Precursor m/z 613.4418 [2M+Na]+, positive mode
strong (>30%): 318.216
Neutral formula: C16H29N3O2. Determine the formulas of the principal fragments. 318.216 C16H29N3NaO2+. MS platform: Bruker timsTOF Pro 2. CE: 40 eV. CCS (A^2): 250.1.
